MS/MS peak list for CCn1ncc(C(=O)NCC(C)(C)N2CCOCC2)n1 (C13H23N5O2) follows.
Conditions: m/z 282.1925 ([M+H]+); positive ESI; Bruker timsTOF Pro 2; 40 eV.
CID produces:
Large: 124.0512 [C5H6N3O+]
Medium: 195.1249 [C9H15N4O+]	96.0198 [C3H2N3O+]
Small: 88.0763 [C4H10NO+]
